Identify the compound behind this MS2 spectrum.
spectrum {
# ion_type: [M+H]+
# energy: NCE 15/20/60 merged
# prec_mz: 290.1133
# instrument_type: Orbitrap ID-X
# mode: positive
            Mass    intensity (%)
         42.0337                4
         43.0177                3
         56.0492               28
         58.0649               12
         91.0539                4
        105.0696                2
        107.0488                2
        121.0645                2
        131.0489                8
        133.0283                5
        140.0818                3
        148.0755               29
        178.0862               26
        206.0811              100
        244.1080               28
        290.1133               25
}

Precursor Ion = C14H16N3O4+
Fragments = 244.1080 C13H14N3O2+; 206.0811 C11H12NO3+; 178.0862 C10H12NO2+; 148.0755 C9H10NO+; 56.0492 C3H6N+
Diagnostic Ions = 91.0539 = benzyl/tropylium
Formula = C14H15N3O4
Groups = carboxylic acid, tertiary amine, benzene ring
Smiles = Cc1nc(CN2CCOc3ccccc3C2C(=O)O)no1
